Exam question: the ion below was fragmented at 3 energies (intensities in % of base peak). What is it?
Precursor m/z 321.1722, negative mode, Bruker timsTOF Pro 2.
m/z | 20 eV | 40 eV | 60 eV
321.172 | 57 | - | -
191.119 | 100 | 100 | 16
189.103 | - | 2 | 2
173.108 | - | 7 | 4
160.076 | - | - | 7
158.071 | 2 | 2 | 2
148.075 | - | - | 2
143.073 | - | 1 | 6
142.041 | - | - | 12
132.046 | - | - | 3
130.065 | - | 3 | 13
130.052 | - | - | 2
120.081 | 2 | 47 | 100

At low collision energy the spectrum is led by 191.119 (C11H15N2O-); at high energy, 120.081 (C8H10N-) takes over.
adduct	[M-H]-
formula	C19H22N4O
smiles	CCc1ccccc1NC(=O)CN(C)Cc1ccc2cn[nH]c2c1
